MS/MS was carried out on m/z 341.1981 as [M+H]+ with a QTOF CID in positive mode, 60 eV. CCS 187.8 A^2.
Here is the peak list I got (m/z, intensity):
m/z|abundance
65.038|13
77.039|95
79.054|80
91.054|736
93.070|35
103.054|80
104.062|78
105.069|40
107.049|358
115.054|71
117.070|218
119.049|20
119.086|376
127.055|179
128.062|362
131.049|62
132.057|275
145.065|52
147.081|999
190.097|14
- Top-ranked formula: C19H24N4O2
- Tentative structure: NC(=O)c1cc(C2CCCN(CCc3ccc4c(c3)CCO4)C2)n[nH]1
